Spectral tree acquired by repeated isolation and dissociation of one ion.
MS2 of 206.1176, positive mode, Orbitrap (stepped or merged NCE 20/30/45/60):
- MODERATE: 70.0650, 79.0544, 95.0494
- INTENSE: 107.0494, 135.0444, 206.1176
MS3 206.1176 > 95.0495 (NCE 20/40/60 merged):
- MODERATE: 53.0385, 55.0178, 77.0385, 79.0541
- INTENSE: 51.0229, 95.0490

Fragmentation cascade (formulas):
C12H16NO2+ -(C6H9NO)-> C6H7O+
1. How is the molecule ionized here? [M+H]+
2. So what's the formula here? C12H15NO2
3. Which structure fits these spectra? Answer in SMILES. O=C(O)c1ccc(CN2CCCC2)cc1
